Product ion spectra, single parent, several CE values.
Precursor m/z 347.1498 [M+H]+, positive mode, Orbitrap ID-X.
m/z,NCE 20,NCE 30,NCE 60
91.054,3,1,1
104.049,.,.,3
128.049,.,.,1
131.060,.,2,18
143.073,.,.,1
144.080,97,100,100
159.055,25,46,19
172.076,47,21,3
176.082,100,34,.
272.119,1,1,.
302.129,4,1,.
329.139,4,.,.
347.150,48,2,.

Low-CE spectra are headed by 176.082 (C9H10N3O+); high-CE spectra are headed by 144.080 (C10H10N+).
Assign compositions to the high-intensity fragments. 176.082 C9H10N3O+; 172.076 C11H10NO+; 159.055 C9H7N2O+; 144.080 C10H10N+; 131.060 C8H7N2+
Elemental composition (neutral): C20H18N4O2
Candidate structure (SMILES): C(C(=O)NCc1nccnc1-c1ccco1)c1cn(C)c2ccccc12
